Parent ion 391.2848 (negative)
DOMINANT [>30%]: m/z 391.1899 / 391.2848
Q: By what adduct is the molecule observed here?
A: [M-H]-
Q: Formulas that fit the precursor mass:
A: C24H40O4 (-1.5 ppm), C25H41FS (+2.0 ppm), C15H34F2N10 (-3.9 ppm), C22H39F3O2 (+4.7 ppm); 11 CHNOPSFCl formulas within 5 ppm
Q: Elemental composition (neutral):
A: C24H40O4
Q: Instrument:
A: Orbitrap ID-X
Q: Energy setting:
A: NCE 20%
